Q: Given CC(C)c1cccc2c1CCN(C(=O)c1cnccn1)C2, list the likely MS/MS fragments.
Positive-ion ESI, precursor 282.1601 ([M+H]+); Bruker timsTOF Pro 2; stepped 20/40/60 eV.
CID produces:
dominant (above 30% of base peak) at m/z 282.1606,159.1171,129.0702,79.0296.
intermediate (5-30%) at m/z 240.1136,147.1171,144.0934,131.0858,128.0624,119.0859,117.0700,116.0619,115.0545,107.0245,105.0703,91.0547.
